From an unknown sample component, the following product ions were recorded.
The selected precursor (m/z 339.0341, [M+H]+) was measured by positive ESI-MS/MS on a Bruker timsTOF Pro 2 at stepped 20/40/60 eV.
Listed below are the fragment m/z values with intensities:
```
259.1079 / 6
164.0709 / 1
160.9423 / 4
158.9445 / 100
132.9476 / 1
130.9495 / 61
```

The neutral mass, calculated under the [M+H]+ assumption, is 339.0341 - 1.0073 = 338.0268 Da.
The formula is C14H15BrN2O3 (+0.6 ppm, RDBE 8).
Going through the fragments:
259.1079 C14H15N2O3+, loss of hydrogen bromide (BrH)
158.9445 C5H4BrO+, loss of C9H12N2O2
130.9495 C4H4Br+, loss of C10H12N2O3
Rough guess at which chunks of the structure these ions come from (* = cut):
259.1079 *c1ccc(CN2CCN(C(=O)c3ccoc3)CC2)o1
158.9445 *Cc1ccc(Br)o1
Structure: o1c(Br)ccc1CN1CCN(C(=O)c2ccoc2)CC1 (C14H15BrN2O3).
